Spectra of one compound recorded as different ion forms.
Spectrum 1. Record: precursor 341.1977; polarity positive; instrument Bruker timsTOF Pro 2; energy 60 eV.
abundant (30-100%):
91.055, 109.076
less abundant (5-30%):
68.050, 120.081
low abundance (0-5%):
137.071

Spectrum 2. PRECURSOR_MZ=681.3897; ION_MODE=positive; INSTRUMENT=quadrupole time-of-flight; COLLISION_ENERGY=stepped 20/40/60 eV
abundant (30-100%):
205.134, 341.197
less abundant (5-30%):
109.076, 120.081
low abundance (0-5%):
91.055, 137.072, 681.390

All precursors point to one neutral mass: 340.1904 from 341.1977 as [M+H]+, 340.1912 from 681.3897 as [2M+H]+.
Formula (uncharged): C19H24N4O2
Determine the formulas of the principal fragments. from the [2M+H]+ precursor, 341.197 C19H25N4O2+, 205.134 C12H17N2O+, 120.081 C8H10N+, 109.076 C6H9N2+
Structure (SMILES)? Cc1n[nH]c(C)c1CC(=O)N(C)C1CCN(Cc2ccccc2)C1=O
Proposed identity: N-(1-benzyl-2-oxopyrrolidin-3-yl)-2-(3,5-dimethyl-1H-pyrazol-4-yl)-N-methylacetamide
